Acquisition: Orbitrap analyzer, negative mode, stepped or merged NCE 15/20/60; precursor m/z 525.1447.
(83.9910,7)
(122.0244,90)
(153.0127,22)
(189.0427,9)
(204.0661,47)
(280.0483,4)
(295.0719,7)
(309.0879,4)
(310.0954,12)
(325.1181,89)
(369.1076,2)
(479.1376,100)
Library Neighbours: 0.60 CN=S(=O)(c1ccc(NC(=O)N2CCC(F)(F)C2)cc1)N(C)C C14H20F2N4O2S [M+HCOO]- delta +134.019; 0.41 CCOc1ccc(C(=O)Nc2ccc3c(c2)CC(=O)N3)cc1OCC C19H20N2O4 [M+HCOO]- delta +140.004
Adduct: [M+HCOO]-
Candidate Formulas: C24H24N4O5S (-0.5 ppm), C13H29FN6O8S2 (-1.5 ppm), C22H23F3N4O3S (+4.6 ppm); 181 CHNOPSFCl formulas within 5 ppm
Formula: C24H24N4O5S
Fragments: 479.1376 C24H23N4O5S-; 309.0879 C17H13N2O4-; 153.0127 C6H5N2OS-; 83.9910 C3H2NS-
Neutral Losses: CH2O2 (formic acid from the adduct) to 479.1376
Class: Organooxygen compounds / Ethers
Smiles: COc1cc(Oc2ccnc3cc(OC)c(OC)cc23)ccc1NC(=O)NC(C)c1nccs1
